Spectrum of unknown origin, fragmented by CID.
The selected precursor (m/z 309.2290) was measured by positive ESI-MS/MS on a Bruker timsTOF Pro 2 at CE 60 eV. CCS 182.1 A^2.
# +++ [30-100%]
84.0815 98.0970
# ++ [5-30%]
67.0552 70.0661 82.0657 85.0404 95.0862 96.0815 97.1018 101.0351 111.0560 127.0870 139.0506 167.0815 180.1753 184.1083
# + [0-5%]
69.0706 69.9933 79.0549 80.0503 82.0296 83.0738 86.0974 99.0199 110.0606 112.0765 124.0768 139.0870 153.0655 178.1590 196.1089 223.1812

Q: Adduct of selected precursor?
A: [M+H]+
Q: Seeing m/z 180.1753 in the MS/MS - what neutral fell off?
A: C4H7N3O2
Q: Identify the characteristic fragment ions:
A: 84.0815 = tetrahydropyridinium (piperidine type)
Q: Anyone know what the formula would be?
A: C16H28N4O2
Q: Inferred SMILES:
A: O=C1NCC(C(=O)NC2CCN(CC3CCCCC3)CC2)N1
